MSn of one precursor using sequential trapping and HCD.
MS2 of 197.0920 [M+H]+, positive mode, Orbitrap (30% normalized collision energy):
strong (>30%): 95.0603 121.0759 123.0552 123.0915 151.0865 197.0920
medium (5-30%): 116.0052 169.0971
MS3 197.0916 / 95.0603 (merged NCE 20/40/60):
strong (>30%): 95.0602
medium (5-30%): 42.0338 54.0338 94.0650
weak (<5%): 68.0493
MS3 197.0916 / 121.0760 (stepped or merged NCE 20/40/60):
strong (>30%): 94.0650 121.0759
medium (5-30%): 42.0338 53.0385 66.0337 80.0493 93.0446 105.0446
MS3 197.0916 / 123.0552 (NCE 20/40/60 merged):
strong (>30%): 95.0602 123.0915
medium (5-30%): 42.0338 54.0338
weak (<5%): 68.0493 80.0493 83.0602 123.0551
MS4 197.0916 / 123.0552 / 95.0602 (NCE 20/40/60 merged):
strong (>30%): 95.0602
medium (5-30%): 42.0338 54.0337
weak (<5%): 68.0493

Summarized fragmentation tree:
C9H13N2O3+, minus C4H6O3 gives C5H7N2+
C9H13N2O3+, minus C2H4O3 gives C7H9N2+
C9H13N2O3+, minus C3H6O2 gives C6H7N2O+, minus CO gives C5H7N2+
Question: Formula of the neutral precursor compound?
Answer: C9H12N2O3
Question: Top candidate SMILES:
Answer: Cn1cc(C2CCOC2C(=O)O)cn1
